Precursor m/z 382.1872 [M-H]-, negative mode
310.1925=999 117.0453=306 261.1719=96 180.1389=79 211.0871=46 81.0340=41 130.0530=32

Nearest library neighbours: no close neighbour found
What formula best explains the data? C20H25N5O3
Substructure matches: carboxylic acid; amide; pyridine; piperidine
What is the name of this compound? 5-{4-[2-cyclopropyl-3-(3-methylpiperidin-1-yl)-3-oxopropyl]-1H-1,2,3-triazol-1-yl}pyridine-3-carboxylic acid
Predicted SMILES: CC1CCCN(C(=O)C(Cc2cn(-c3cncc(C(=O)O)c3)nn2)C2CC2)C1
Which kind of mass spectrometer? Orbitrap ID-X
Energy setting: 30% (normalized)
